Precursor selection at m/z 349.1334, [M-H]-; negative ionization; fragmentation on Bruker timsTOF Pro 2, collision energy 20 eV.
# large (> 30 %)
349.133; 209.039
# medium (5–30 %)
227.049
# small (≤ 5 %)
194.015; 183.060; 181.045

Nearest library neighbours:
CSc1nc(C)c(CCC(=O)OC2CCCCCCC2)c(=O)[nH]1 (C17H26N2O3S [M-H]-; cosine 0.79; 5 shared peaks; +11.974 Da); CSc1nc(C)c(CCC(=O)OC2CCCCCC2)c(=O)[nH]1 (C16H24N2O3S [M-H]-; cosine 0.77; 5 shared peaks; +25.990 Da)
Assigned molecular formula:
C16H22N4O3S
Identify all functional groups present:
ester; thioether; pyrazole; pyrimidine
Elucidated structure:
CSc1nc(C)c(CCC(=O)OCCc2c(C)n[nH]c2C)c(=O)[nH]1
